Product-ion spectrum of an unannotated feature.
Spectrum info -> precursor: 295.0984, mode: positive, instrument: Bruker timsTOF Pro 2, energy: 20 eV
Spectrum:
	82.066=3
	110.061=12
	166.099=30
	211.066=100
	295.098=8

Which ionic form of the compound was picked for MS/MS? [M+H]+. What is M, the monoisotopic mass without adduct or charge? 294.0899. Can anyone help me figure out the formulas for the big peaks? 211.066 C8H11N4OS+; 166.099 C8H12N3O+; 110.061 C6H8NO+. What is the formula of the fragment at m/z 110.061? C6H8NO+. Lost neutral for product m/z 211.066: C3H4N2O. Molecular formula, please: C11H14N6O2S. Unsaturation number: 8. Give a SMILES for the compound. Cc1nc(C2CCCN2CC(=O)Nc2nncs2)no1.
